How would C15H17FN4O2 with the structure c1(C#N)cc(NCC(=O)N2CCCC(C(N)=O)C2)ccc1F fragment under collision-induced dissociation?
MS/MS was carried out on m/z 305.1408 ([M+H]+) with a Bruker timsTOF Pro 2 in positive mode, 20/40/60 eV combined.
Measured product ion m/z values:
(149.0514, 100) C8H6FN2+
(129.1028, 79) C6H13N2O+
(152.0712, 40) C8H10NO2+
(112.0761, 37) C6H10NO+
(84.0813, 36) C5H10N+
(305.1412, 26) C15H18FN4O2+
(121.0327, 14) C7H4FN+
(122.0402, 12) C7H5FN+
